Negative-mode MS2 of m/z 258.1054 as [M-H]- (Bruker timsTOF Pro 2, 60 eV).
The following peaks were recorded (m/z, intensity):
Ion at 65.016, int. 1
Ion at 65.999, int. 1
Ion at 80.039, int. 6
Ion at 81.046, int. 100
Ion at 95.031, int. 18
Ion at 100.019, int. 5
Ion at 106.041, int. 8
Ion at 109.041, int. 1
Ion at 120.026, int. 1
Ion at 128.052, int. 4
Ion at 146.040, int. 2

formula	C14H14FN3O
smiles	C(=O)(NC1(c2ccc(F)cc2)CC1)c1cn[nH]c1C
